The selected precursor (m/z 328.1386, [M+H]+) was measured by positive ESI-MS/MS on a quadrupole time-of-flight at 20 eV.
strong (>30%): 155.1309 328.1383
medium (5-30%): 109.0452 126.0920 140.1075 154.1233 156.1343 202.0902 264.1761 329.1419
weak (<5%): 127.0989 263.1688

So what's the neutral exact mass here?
327.1304
Chemical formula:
C16H22FNO3S
Which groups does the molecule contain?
amide, sulfone, benzene ring, piperidine, aryl fluoride
Structure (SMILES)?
c1c(F)cccc1CS(=O)(=O)C(C)C(=O)N1CCC(C)CC1
Known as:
2-[(3-fluorophenyl)methanesulfonyl]-1-(4-methylpiperidin-1-yl)propan-1-one
